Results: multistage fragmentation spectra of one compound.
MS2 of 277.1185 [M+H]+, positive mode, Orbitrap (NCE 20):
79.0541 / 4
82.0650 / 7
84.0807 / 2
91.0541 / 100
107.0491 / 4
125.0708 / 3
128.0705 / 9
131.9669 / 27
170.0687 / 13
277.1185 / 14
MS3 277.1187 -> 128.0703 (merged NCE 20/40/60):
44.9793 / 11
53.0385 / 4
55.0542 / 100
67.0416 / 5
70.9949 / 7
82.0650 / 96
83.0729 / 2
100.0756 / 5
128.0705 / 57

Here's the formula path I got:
C14H17N2O4+ -(C8H7NO2)-> C6H10NO2+
formula: C14H16N2O4
smiles: O=C(O)C1CCC2CN1C(=O)N2OCc1ccccc1
